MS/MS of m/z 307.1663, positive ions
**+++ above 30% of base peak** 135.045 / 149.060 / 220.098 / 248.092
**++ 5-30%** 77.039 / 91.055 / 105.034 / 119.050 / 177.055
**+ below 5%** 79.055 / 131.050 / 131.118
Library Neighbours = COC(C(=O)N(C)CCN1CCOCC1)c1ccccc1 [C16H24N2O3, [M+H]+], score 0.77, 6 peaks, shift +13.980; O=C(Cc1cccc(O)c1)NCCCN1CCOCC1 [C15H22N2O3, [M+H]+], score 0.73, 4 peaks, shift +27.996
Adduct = [M+H]+
Formula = C16H22N2O4
Smiles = CCN(C)C(=O)C(C)NC(=O)CCc1cccc2c1OCO2
Instrument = Bruker timsTOF Pro 2
Collision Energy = stepped 20/40/60 eV
Ccs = 263.2
